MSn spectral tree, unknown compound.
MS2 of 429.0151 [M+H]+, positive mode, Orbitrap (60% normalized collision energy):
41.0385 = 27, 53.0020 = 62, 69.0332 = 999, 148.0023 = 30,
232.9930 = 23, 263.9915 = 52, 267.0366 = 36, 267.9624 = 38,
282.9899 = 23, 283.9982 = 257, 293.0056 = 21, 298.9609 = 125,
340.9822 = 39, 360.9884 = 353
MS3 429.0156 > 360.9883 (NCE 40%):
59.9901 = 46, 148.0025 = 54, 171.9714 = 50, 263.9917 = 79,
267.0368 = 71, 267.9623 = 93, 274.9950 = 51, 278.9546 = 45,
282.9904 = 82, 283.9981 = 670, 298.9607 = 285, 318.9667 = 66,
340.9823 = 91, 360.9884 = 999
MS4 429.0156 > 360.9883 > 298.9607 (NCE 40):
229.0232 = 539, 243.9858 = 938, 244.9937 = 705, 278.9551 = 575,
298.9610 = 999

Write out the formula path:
C17H13Cl2F2N4OS+ -(C4H4O)-> C13H9Cl2F2N4S+
What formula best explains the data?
C17H12Cl2F2N4OS
Any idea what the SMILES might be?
O=C(Nc1ncc(-c2cc(C(F)F)nn2-c2c(Cl)cccc2Cl)s1)C1CC1
Library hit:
BMS-3
